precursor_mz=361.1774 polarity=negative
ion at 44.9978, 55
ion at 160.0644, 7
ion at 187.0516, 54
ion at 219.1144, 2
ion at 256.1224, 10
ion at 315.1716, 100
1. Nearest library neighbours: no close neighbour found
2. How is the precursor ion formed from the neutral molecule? [M+HCOO]-
3. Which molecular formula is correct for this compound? C18H24N2O3
4. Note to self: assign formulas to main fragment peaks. 315.1716 C18H23N2O3-, 256.1224 C15H16N2O2-, 187.0516 C10H7N2O2-, 160.0644 C9H8N2O-
5. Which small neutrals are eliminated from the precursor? CH2O2 (formic acid from the adduct) to 315.1716
6. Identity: N-[1-(2-METHOXYETHYL)-2-OXO-1,2,3,4-TETRAHYDROQUINOLIN-6-YL]CYCLOPENTANECARBOXAMIDE
7. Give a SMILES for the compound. COCCN1C(=O)CCc2cc(NC(=O)C3CCCC3)ccc21
8. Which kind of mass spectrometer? Orbitrap ID-X
9. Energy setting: stepped or merged NCE 15/20/60
